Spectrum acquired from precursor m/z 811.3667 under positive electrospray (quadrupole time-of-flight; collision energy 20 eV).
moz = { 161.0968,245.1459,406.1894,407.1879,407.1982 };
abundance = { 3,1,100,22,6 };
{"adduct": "[2M+H]+", "neutral_mass": "405.1801", "formula": "C22H23N5O3", "rdbe": "14", "smiles": "O=C(NCC(=O)N1CCCCCC1c1noc(-c2ccccc2)n1)c1cccnc1"}
